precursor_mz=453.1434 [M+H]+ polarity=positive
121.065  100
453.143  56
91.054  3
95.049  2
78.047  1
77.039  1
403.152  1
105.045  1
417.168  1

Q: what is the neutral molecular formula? C22H21ClN6O3
Assign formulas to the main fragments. 121.065 C8H9O+; 91.054 C7H7+
SMILES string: COc1ccc(Cn2nc3[nH]c(=O)n(C)c(=O)c3c2-c2ccnc(NC3CC3)c2Cl)cc1
Which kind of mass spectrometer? Orbitrap ID-X
CE: NCE 20/45/60 merged
